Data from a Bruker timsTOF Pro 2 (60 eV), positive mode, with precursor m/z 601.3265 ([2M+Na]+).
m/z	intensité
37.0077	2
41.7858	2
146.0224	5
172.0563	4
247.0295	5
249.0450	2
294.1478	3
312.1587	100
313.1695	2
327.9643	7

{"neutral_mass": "289.1678", "precursor_ion": "C34H46N2NaO6+", "fragments": "146.0224 C6H5NNaO2+", "formula": "C17H23NO3", "rdbe": "7", "groups": "amide, alcohol, methoxy, benzene ring, pyrrolidine", "smiles": "COC1CC(CO)N(C(=O)CCC=Cc2ccccc2)C1"}
